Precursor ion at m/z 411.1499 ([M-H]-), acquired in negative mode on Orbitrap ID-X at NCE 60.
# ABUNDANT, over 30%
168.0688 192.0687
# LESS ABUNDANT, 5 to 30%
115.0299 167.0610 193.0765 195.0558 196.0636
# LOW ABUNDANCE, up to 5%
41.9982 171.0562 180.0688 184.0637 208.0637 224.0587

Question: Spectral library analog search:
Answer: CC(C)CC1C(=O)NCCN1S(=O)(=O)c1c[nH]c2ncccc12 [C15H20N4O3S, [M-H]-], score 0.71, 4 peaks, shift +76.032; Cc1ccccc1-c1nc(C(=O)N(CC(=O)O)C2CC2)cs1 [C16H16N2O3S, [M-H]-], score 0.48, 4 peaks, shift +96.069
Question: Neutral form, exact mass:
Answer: 412.1569
Question: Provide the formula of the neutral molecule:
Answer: C21H24N4O3S
Question: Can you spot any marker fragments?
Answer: 41.9982 = cyanate
Question: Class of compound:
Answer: Organoheterocyclic compounds > Benzimidazoles > Phenylbenzimidazoles
Question: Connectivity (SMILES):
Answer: O=S(=O)(c1ccc2nc(-c3ccccc3)[nH]c2c1)N(C)CC(=O)NC1CCCC1
Question: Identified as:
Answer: N-CYCLOPENTYL-2-(N-METHYL2-PHENYL-1H-1,3-BENZODIAZOLE-5-SULFONAMIDO)ACETAMIDE
